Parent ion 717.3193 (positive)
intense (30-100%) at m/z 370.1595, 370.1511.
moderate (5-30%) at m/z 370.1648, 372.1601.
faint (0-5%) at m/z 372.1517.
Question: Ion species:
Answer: [2M+Na]+
Question: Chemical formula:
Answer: C18H25N3O2S
Question: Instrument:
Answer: Bruker timsTOF Pro 2
Question: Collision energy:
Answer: 20 eV
Question: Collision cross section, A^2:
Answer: 275.4
